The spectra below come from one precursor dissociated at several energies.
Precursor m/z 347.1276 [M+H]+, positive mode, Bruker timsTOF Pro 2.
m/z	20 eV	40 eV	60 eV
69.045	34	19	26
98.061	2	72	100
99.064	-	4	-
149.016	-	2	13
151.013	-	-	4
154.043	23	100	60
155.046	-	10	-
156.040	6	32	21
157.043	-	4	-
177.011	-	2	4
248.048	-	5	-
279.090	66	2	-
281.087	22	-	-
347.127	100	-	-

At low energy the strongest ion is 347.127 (C17H20ClN4O2+), but at high energy 98.061 (C5H8NO+) outgrows it.
{"formula": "C17H19ClN4O2", "name": "2-(3-chlorophenyl)-N-[2-(1H-imidazol-1-yl)ethyl]-1-methyl-5-oxopyrrolidine-3-carboxamide", "smiles": "CN1C(=O)CC(C(=O)NCCn2ccnc2)C1c1cccc(Cl)c1"}
